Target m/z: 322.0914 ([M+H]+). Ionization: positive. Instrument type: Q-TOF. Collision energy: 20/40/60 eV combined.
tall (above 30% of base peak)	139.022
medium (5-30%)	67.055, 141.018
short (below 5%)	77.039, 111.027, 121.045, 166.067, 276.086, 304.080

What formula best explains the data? C16H16FNO3S. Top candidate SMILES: Cc1cc(C(=O)NCC(C(=O)O)c2ccc(F)cc2)sc1C.
